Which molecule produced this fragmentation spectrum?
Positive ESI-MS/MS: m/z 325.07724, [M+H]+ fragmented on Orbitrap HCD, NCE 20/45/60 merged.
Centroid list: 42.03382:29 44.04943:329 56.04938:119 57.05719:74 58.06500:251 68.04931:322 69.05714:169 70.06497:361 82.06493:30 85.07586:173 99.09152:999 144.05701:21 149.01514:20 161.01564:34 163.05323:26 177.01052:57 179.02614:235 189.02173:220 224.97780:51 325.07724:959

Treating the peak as [M+H]+ leaves a neutral of 325.07724 - 1.0073 = 324.0700 Da.
formula_candidates=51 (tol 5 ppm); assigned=C15H17ClN2O2S; error=+0.1 ppm; rdbe=8
Interpretation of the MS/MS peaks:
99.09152 C5H11N2+, loss of C10H7ClO2S
70.06497 C4H8N+, loss of C11H10ClNO2S
68.04931 C4H6N+, loss of C11H12ClNO2S
58.06500 C3H8N+, loss of C12H10ClNO2S
44.04943 C2H6N+, loss of C13H12ClNO2S
Cleaved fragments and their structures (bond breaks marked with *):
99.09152 *N1CCCNCC1
So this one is ML-9 free base, C15H17ClN2O2S, with SMILES O=S(=O)(c1cccc2c(Cl)cccc12)N1CCCNCC1.
